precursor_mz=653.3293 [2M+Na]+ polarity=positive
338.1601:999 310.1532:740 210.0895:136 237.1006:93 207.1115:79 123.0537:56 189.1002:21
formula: C16H21N5O2
groups: amide, methoxy, benzene ring
smiles: COCCn1nnc(C2(NC(=O)c3ccccc3)CCCC2)n1
instrument: Bruker timsTOF Pro 2
collision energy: 40 eV
ccs: 251.8
